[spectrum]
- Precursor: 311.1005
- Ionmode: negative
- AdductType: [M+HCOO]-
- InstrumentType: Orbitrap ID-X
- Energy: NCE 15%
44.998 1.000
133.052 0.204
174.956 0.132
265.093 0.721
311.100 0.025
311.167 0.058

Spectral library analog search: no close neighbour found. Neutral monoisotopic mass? 266.1015. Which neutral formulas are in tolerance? C14H13F3N2 (-3.0 ppm), C11H14N4O4 (+3.0 ppm), C9H19N2O5P (-3.2 ppm); 10 CHNOPSFCl formulas within 5 ppm. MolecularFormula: C11H14N4O4. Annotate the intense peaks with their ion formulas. 265.093 C11H13N4O4-, 133.052 C6H5N4-. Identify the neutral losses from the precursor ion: CH2O2 (formic acid from the adduct) to 265.093. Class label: Nucleosides, nucleotides, and analogues > Pyrrolopyrimidine nucleosides and nucleotides. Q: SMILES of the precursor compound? Nc1ncnc2c1ccn2C1OC(CO)C(O)C1O. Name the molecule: tubercidin. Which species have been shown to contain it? Streptomyces tubercidicus, Plectonema radiosum, among others.
